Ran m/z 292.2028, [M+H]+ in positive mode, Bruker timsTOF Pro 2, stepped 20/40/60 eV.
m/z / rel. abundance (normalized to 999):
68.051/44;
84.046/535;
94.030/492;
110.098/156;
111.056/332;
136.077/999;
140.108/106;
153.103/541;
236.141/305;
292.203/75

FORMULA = C16H25N3O2
SMILES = CC(C)n1cccc1C(=O)NC1CC(=O)N(C(C)(C)C)C1
